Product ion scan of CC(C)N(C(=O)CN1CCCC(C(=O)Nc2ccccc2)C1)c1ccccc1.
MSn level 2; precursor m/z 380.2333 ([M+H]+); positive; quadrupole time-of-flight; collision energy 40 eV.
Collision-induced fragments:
| m/z | rel. int. |
|---|---|
| 84.081 | 7 |
| 96.081 | 3 |
| 106.065 | 11 |
| 112.076 | 11 |
| 124.076 | 17 |
| 152.071 | 3 |
| 174.092 | 20 |
| 217.134 | 100 |
